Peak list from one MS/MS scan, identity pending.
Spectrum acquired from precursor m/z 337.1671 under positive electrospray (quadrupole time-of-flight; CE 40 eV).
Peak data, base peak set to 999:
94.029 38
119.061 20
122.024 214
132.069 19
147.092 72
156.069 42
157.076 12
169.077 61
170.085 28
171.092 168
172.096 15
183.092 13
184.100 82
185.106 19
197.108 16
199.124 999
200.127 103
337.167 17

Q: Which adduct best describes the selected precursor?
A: [M+H]+
Q: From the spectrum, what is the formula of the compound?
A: C19H20N4O2
Q: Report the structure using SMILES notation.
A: CCn1c(C2CCCN2C(=O)c2cc[nH]c(=O)c2)nc2ccccc21
